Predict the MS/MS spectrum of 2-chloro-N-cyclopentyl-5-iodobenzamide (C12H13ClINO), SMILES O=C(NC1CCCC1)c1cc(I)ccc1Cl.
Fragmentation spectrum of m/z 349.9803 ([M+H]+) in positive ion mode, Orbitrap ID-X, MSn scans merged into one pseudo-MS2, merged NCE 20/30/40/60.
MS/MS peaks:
```
44.0130=0.23
51.0229=0.04
69.0695=0.06
74.0150=0.03
75.0228=0.09
77.0384=0.04
109.9917=0.42
112.0072=0.15
128.0022=0.11
137.9866=0.17
138.9943=0.22
139.0056=0.04
155.0130=0.06
264.8912=0.57
281.9176=1.00
349.9795=0.59
```
